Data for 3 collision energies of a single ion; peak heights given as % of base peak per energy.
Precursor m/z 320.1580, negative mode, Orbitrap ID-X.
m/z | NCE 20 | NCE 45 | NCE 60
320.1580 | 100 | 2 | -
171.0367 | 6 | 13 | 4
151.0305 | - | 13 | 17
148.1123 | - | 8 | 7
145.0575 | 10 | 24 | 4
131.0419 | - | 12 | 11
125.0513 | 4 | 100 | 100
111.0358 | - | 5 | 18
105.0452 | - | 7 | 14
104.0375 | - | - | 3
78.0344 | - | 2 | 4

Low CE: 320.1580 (C17H20F2N3O-) most intense. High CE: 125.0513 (C6H6FN2-) most intense.
Determine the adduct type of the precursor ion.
[M-H]-
Assigned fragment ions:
145.0575 C6H7F2N2-; 131.0419 C5H5F2N2-; 125.0513 C6H6FN2-; 111.0358 C5H4FN2-; 105.0452 C6H5N2-
Provide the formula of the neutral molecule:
C17H21F2N3O
Proposed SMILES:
CCC(C)c1ccc(NC(=O)Cn2nc(C(F)F)cc2C)cc1
